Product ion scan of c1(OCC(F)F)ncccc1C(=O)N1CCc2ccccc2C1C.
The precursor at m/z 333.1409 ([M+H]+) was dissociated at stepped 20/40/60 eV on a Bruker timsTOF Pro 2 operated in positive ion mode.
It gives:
186.037,100%
333.142,71%
96.025,17%
166.030,13%
91.055,10%
131.086,7%
122.024,5%
158.042,5%
138.035,4%
124.020,3%
106.029,3%
116.062,3%
110.041,3%
94.029,3%
76.019,2%
78.035,2%
185.053,2%
CCS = 172.1
